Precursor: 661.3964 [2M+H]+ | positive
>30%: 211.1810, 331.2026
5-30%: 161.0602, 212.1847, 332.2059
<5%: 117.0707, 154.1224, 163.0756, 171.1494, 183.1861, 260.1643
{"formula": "C19H26N2O3", "rdbe": "8", "groups": "amide, lactam, benzene ring, piperazine", "smiles": "CC(C)CN1CCN(C(=O)c2ccccc2OC2CC2)C(C)C1=O", "instrument": "Bruker timsTOF Pro 2", "collision_energy": "40 eV", "ccs": "256.4"}
